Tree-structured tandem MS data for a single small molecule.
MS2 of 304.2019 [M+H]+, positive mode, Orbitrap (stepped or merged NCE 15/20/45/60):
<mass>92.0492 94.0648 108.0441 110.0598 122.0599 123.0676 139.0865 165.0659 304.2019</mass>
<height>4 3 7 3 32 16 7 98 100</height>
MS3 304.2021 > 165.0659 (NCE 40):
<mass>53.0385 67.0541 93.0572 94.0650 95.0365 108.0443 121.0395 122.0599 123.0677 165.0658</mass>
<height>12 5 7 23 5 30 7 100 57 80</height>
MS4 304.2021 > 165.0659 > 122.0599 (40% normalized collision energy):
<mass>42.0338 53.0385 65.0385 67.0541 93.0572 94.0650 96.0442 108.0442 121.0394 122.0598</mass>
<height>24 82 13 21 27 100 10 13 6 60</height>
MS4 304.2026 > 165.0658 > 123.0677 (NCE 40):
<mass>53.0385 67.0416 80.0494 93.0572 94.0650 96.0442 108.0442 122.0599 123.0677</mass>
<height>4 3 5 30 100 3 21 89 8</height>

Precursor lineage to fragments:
C17H26N3O2+ -(C9H17N)-> C8H9N2O2+ -(CHNO)-> C7H8NO+
C17H26N3O2+ -(C9H17N)-> C8H9N2O2+ -(CNO)-> C7H9NO+
MolecularFormula:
C17H25N3O2
Identify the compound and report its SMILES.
COc1ccncc1CNC(=O)NC1CC1C1CCCCC1
